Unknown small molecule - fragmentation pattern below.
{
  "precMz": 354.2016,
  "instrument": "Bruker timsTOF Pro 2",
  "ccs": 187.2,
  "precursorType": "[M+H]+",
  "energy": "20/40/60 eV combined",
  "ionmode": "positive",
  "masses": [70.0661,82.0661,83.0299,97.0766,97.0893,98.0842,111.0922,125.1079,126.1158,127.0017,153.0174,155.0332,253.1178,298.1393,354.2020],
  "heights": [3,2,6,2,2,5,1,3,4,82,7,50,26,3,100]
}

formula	C18H28FN3OS
smiles	C(=O)(CN1CCN(CCSc2ccc(F)cc2)CC1)NC(C)(C)C
